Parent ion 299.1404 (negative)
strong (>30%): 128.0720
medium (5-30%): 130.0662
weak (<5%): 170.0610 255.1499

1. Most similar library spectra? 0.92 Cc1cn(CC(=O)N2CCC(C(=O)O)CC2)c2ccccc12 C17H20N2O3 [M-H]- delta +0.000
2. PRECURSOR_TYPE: [M-H]-
3. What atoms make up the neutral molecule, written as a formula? C17H20N2O3
4. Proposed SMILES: Cc1cn(CC(=O)N2CCC(C)(C(=O)O)C2)c2ccccc12
5. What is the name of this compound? 3-methyl-1-[2-(3-methyl-1H-indol-1-yl)acetyl]pyrrolidine-3-carboxylic acid
6. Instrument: Bruker timsTOF Pro 2
7. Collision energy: 40 eV
8. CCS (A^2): 178.9
